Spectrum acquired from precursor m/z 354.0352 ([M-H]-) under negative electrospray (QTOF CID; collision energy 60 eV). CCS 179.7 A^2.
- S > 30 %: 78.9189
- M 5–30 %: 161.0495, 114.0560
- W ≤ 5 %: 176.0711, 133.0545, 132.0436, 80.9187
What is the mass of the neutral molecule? 355.0419. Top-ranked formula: C15H18BrNO4. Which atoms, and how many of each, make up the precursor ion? C15H17BrNO4-. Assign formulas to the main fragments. 114.0560 C5H8NO2-; 78.9189 Br-. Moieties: carboxylic acid, amide, methoxy, benzene ring, aryl bromide. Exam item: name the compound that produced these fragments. 1-{[3-(3-bromo-4-methoxyphenyl)propanamido]methyl}cyclopropane-1-carboxylic acid. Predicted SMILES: c1cc(CCC(=O)NCC2(C(=O)O)CC2)cc(Br)c1OC.
